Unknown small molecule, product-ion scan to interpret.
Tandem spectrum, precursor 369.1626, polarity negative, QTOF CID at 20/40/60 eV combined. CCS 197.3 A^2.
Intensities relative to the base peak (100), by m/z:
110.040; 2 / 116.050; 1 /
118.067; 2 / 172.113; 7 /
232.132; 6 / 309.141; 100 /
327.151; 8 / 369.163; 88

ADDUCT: [M-H]-
FORMULA: C21H23FN2O3
SMILES: CC(=O)OC1CCN(C(C(=O)Nc2ccc(F)cc2)c2ccccc2)CC1
